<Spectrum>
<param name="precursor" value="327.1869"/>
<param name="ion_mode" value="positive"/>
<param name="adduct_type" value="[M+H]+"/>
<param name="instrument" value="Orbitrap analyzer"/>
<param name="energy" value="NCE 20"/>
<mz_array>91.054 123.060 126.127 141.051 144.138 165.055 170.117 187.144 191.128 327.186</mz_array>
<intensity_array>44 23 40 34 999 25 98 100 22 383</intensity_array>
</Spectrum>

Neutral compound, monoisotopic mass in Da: 326.1806
Determine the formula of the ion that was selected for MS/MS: C17H25F2N2O2+
Annotate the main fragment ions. 187.144 C9H19N2O2+, 170.117 C9H16NO2+, 144.138 C8H18NO+, 141.051 C8H7F2+, 126.127 C8H16N+, 91.054 C7H7+
Formula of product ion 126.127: C8H16N+
Which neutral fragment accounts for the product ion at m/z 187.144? C8H6F2
Which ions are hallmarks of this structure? 91.054 = benzyl/tropylium
Identify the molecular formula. C17H24F2N2O2
double_bond_equivalents: 6
Substructure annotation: alcohol, urea, benzene ring, piperidine, aryl fluoride
What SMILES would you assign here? CCC1(CO)CCN(C(=O)NC(C)c2ccc(F)cc2F)CC1
Proper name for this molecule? N-[(1R)-1-(2,4-difluorophenyl)ethyl]-4-ethyl-4-(hydroxymethyl)piperidine-1-carboxamide
